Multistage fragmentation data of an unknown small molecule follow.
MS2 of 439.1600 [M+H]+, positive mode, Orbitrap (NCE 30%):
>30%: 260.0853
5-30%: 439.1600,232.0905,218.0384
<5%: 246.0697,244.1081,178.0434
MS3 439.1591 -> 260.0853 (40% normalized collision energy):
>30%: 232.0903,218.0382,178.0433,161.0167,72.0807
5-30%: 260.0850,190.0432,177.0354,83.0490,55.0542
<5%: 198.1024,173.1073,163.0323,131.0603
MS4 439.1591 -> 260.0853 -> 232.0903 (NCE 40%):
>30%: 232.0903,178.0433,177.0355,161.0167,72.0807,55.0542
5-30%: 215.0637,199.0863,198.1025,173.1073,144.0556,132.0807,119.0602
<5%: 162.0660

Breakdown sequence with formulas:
C23H24FN4O2S+ -(C10H10FNO)-> C13H14N3OS+ -(CO)-> C12H14N3S+
- Based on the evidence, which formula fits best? C23H23FN4O2S
- Structure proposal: CCC(SC1=Nc2ccccc2C2=NC(C(C)C)C(=O)N12)C(=O)Nc1ccc(F)cc1
